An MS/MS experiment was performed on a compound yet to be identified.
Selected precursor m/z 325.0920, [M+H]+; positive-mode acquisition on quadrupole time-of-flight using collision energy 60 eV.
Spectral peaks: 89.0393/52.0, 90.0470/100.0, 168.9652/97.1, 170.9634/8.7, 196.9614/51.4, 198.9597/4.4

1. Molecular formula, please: C15H21BrN2O
2. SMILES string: Cc1ccc(C(=O)N2CCNC(C(C)C)C2)c(Br)c1
